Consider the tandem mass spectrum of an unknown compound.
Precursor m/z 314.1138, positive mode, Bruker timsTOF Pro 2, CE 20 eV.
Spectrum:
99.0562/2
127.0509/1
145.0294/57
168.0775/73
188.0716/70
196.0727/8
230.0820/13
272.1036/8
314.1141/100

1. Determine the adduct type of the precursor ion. [M+H]+
2. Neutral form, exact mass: 313.1063
3. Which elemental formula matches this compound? C16H15N3O4
4. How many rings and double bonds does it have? 11
5. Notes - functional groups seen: amide, benzene ring, morpholine, furan
6. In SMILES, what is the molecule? O=C(c1cc2ccccc2o1)N1CCOC(c2nnc(C)o2)C1
7. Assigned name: 4-(1-benzofuran-2-carbonyl)-2-(5-methyl-1,3,4-oxadiazol-2-yl)morpholine
